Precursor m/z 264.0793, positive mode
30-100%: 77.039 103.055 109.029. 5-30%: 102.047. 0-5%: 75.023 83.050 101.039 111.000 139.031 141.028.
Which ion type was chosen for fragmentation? [M+H]+. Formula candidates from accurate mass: C14H14ClNO2 (+2.7 ppm), C9H15Cl2N5 (+6.0 ppm), C7H16F3N3S2 (-6.7 ppm), C9H11F6NO (-9.4 ppm), C15H9N3O2 (+9.7 ppm); 31 CHNOPSFCl formulas within 10 ppm. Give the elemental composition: C14H14ClNO2. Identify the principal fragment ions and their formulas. 139.031 C8H8Cl+; 109.029 C6H5O2+; 103.055 C8H7+; 102.047 C8H6+; 77.039 C6H5+. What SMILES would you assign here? Cc1occc1C(=O)NC(C)c1cccc(Cl)c1. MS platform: Bruker timsTOF Pro 2. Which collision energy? 60 eV. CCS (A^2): 159.4.
